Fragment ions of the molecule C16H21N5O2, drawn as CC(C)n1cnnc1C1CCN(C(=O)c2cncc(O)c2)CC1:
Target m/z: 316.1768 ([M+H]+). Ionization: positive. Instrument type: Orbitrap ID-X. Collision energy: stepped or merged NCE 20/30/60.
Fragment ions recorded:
[69.0332:12] "C4H5O+", [94.0284:63] "C5H4NO+", [98.0961:77], [109.0393:8] "C5H5N2O+", [112.0389:74], [122.0233:82] "C6H4NO2+", [151.0975:12] "C7H11N4+", [153.1131:22] "C7H13N4+",
[166.1224:30], [248.1505:8], [274.1300:100] "C13H16N5O2+", [316.1767:76] "C16H22N5O2+"
